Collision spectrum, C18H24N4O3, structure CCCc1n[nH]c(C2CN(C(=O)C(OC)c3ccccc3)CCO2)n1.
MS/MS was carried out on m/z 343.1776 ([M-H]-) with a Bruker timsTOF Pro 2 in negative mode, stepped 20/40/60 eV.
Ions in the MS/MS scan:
123.0807 8 C8H11O-
124.0883 10 C6H10N3-
136.0880 10 C7H10N3-
149.0838 8 C7H9N4-
150.0914 7 C9H12NO-
165.1146 15 C8H13N4-
195.1250 100 C9H15N4O-
343.1783 36 C18H23N4O3-
CCS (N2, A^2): 185.2
